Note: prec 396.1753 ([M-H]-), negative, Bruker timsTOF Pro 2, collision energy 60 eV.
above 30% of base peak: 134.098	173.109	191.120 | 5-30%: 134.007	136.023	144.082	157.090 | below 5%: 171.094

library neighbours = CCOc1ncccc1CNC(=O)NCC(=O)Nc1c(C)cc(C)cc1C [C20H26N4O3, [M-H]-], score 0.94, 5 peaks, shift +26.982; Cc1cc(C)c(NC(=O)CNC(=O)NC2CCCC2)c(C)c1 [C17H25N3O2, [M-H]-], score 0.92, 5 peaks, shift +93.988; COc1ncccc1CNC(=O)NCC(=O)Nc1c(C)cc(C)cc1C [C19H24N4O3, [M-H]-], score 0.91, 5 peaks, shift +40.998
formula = C22H27N3O2S
rdbe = 11
groups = amide; aniline nitrogen; thioether; benzene ring
smiles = Cc1cc(C)c(NC(=O)CNC(=O)CN2CCCSc3ccccc32)c(C)c1
